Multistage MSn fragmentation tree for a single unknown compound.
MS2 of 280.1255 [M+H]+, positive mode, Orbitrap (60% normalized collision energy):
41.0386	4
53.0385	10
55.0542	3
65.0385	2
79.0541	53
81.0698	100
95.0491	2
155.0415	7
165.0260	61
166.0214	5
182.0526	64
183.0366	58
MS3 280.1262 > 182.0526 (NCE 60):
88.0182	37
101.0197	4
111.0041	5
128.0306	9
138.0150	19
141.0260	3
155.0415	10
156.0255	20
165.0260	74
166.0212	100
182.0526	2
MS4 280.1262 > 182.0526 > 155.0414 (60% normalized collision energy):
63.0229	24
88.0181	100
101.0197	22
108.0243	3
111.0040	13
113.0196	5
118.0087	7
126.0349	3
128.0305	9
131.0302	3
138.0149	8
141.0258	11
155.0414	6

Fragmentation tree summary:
C14H16F2N3O+ -(C6H10O)-> C8H6F2N3+ -(CHN)-> C7H5F2N2+
Formula: C14H15F2N3O
Smiles: C1CC(O)CCC1Nc1cnc2cc(F)c(F)cc2n1
Name: (1r,4r)-4-[(6,7-difluoroquinoxalin-2-yl)amino]cyclohexan-1-ol
